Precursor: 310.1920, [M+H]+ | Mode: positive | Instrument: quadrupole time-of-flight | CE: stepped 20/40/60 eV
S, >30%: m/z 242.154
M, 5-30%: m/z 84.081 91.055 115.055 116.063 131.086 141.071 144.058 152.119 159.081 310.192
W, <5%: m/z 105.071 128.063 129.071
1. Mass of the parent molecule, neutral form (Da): 309.1841
2. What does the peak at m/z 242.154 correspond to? C16H20NO+
3. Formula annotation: C19H23N3O
4. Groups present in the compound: amide, benzene ring, pyrrolidine, pyrazole
5. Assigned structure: Cc1cccc(C2CC2C(=O)N2CCCC2Cn2cccn2)c1
